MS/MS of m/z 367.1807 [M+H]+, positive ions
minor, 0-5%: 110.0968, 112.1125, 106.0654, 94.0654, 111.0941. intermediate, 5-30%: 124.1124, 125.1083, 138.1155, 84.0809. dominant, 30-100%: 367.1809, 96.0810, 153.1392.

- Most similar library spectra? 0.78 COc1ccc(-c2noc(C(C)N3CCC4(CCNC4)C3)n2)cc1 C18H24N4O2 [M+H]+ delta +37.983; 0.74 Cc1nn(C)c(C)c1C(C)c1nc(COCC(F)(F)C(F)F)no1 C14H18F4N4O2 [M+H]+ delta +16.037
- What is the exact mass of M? 366.1726
- what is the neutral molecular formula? C17H26N4O3S
- MS2 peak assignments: 153.1392 C9H17N2+, 138.1155 C8H14N2+, 125.1083 C7H13N2+, 124.1124 C8H14N+, 96.0810 C6H10N+
- Neutral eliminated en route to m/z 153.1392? C8H10N2O3S
- Structure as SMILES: CC1CN2CCCC2CN1CC(=O)NCc1ccc(S(N)(=O)=O)cc1
- Instrument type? Bruker timsTOF Pro 2
- CE: 20/40/60 eV combined
- Collision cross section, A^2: 176.7
